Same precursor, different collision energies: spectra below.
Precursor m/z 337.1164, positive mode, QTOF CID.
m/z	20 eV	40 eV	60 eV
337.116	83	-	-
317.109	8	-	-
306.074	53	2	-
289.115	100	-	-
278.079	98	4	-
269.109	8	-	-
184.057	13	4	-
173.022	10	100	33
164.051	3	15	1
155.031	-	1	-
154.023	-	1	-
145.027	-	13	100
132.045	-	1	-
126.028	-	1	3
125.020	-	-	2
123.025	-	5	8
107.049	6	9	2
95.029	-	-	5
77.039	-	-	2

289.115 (C16H15F2N2O+) dominates at low energy and 145.027 (C7H4F3+) at high energy.
Q: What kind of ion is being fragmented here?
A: [M+H]+
Q: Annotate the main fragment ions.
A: 306.074 C16H11F3NO2+; 289.115 C16H15F2N2O+; 278.079 C15H11F3NO+; 173.022 C8H4F3O+; 145.027 C7H4F3+
Q: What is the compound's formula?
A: C17H15F3N2O2
Q: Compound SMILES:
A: CNC(=O)Cc1ccc(NC(=O)c2ccc(C(F)(F)F)cc2)cc1
